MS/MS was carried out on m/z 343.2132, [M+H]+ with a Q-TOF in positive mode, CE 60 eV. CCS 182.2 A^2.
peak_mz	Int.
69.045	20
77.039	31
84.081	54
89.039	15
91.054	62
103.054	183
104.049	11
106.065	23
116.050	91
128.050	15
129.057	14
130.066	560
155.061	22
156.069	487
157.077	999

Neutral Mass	342.2056
Precursor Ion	C19H27N4O2+
Fragments	157.077 C10H9N2+, 156.069 C10H8N2+, 130.066 C9H8N+
Diagnostic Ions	91.054 = benzyl/tropylium, 84.081 = tetrahydropyridinium (piperidine type), 77.039 = phenyl
Formula	C19H26N4O2
Rdbe	9
Groups	secondary amine, carbamate, benzene ring, piperidine, imidazole
Smiles	CC(C)OC(=O)N1CCC(NC(c2ccccc2)c2ncc[nH]2)CC1
